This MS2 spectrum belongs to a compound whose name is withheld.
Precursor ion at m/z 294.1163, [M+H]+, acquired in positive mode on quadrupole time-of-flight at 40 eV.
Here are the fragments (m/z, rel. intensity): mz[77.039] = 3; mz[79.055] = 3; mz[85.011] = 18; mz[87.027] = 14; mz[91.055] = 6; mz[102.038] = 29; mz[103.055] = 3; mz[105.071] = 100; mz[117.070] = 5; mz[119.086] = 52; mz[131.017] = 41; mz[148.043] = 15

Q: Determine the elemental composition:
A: C15H19NO3S
Q: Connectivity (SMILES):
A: Cc1ccc(CCC(=O)NC2(C(=O)O)CCSC2)cc1
